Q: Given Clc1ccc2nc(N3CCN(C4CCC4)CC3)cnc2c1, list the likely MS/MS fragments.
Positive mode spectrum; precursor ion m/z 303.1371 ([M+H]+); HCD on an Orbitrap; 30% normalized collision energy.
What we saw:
303.137 277
249.090 29
234.079 51
232.064 42
206.048 999
124.112 28
119.085 28
98.096 135
55.054 90
